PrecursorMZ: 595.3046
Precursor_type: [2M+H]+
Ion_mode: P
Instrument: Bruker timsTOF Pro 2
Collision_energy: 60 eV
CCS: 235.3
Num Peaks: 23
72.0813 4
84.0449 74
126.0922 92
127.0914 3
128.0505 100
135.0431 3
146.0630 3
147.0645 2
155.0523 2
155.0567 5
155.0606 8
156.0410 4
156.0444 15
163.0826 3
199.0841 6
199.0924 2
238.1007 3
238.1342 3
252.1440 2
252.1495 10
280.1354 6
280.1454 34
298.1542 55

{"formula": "C17H19N3O2", "fragments": "298.1542 C17H20N3O2+, 280.1454 C17H18N3O+, 252.1495 C16H18N3+, 156.0444 C10H6NO+, 155.0606 C10H7N2+, 128.0505 C9H6N+, 126.0922 C7H12NO+, 84.0449 C4H6NO+", "groups": "amide; lactam; benzene ring; pyridine", "smiles": "CC(C)N1CCC(NC(=O)c2nccc3ccccc23)C1=O"}
